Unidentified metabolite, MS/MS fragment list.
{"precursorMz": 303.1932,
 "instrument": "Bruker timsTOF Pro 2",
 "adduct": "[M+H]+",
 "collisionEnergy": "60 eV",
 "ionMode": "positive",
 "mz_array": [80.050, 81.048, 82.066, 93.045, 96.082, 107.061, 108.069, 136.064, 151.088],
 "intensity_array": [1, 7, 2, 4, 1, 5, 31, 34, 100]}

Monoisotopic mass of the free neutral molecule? 302.1855
Ion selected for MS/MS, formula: C15H23N6O+
Which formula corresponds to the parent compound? C15H22N6O
Compound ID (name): 1-[1-methyl-5-(propan-2-yl)-1H-pyrazole-3-carbonyl]-2-(1H-1,2,4-triazol-3-yl)piperidine
Propose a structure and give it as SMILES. n1(C)nc(C(=O)N2CCCCC2c2nc[nH]n2)cc1C(C)C
